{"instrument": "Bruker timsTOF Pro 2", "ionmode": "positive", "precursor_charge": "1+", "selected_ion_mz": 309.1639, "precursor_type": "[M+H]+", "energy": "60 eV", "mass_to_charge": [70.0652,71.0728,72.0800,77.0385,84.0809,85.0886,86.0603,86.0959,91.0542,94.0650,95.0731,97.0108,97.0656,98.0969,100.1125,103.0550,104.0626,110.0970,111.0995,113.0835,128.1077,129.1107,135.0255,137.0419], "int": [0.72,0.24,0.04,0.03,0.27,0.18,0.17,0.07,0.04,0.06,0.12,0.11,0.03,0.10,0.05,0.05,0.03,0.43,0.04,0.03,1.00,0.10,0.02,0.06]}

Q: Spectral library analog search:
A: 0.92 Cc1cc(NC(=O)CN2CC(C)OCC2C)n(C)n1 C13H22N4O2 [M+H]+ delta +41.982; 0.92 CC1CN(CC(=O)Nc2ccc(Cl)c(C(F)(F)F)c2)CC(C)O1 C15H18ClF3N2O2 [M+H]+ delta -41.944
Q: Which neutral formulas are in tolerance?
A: C14H18F2N6 (+1.7 ppm), C16H24N2O2S (+2.5 ppm), C16H21FN2O3 (+9.7 ppm); 27 CHNOPSFCl formulas within 10 ppm
Q: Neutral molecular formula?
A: C16H24N2O2S
Q: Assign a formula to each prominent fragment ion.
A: 128.1077 C7H14NO+, 110.0970 C7H12N+, 95.0731 C6H9N+, 86.0603 C4H8NO+, 85.0886 C5H11N+, 84.0809 C5H10N+, 71.0728 C4H9N+, 70.0652 C4H8N+
Q: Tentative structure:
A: CC1CN(CC(=O)N2CCCC2c2cccs2)CC(C)O1
